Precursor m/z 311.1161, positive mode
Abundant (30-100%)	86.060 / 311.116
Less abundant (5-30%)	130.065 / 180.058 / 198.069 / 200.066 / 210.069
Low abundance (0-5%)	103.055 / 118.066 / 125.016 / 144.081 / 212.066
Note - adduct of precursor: [M+H]+
Assigned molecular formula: C15H19ClN2O3
Fragment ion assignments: 210.069 C11H13ClNO+, 198.069 C10H13ClNO+, 180.058 C10H11ClN+, 144.081 C10H10N+, 130.065 C9H8N+, 125.016 C7H6Cl+, 103.055 C8H7+, 86.060 C4H8NO+
Key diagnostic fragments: 125.016 = chlorobenzyl
2D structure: O=C(C1CNCCO1)N1CCOC(c2ccccc2Cl)C1
Instrument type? Bruker timsTOF Pro 2
Energy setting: stepped 20/40/60 eV
CCS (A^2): 172.8
